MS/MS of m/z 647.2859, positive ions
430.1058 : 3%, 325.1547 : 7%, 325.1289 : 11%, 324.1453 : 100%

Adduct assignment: [2M+H]+. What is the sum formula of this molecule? C17H17N5O2. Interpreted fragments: 324.1453 C17H18N5O2+. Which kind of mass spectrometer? Bruker timsTOF Pro 2. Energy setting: 20 eV.
